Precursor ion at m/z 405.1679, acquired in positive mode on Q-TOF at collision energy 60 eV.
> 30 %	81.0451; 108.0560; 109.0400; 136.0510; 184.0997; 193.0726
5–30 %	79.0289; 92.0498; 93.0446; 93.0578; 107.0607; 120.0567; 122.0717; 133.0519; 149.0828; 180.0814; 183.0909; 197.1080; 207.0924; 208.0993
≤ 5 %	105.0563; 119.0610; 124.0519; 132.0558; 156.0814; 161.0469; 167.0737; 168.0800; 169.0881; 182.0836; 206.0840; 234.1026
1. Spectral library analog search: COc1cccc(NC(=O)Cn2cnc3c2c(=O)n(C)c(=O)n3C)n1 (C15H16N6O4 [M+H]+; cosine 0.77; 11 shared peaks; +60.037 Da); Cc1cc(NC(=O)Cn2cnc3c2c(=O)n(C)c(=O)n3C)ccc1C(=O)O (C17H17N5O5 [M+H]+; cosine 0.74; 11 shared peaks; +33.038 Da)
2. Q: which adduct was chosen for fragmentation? [M+H]+
3. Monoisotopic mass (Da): 404.1597
4. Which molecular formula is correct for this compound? C21H20N6O3
5. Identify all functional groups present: amide; aniline nitrogen; benzene ring; imidazole; pyrimidine
6. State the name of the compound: 2-(1,3-dimethyl-2,6-dioxo-2,3,6,7-tetrahydro-1H-purin-7-yl)-N-[4-(phenylamino)phenyl]acetamide
7. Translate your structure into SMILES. Cn1c(=O)c2c(ncn2CC(=O)Nc2ccc(Nc3ccccc3)cc2)n(C)c1=O
